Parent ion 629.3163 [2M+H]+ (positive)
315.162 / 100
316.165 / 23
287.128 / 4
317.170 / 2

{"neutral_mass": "314.1543", "formula": "C17H19FN4O", "instrument": "Bruker timsTOF Pro 2", "collision_energy": "40 eV", "ccs": "242.4"}
